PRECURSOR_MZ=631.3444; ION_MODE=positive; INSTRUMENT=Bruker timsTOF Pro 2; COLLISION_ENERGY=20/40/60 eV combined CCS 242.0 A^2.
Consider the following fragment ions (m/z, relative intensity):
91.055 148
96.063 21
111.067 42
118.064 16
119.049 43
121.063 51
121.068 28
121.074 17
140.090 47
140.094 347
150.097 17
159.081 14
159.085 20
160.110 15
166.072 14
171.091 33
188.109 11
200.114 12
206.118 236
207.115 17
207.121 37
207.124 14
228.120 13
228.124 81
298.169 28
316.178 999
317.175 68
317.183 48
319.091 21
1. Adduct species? [2M+H]+
2. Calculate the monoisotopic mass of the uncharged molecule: 315.1695
3. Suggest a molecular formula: C16H21N5O2
4. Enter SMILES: CC(C)(C(=O)O)C(NCc1nnnn1C1CC1)c1ccccc1
